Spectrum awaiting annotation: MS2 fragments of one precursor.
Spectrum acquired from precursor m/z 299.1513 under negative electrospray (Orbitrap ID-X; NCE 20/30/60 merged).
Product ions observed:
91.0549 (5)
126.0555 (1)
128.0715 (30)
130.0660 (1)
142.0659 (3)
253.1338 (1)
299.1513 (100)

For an [M-H]- ion, the uncharged species has mass 299.1513 + 1.0073 = 300.1586 Da.
Only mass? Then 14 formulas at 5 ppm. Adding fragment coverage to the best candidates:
C16H20N4O2 -0.2 ppm, 100%
C8H24N6O4S +2.0 ppm, 82%
C11H21ClN8 +2.7 ppm, 18%
C13H21FN4O3 -4.0 ppm, 90%
C9H17FN10O +5.0 ppm, 25%
The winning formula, C16H20N4O2, shows a -0.2 ppm deviation and RDBE 9.
Main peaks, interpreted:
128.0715 C6H10NO2-, loss of C10H9N3
91.0549 C7H7-, loss of C9H12N4O2
Interpreted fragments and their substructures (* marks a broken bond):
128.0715 *N1CCCCC1C(=O)O
91.0549 *Cc1ccccc1
This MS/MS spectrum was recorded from n1nc(CN2CCCCC2C(=O)O)cn1Cc1ccccc1, which has the formula C16H20N4O2.
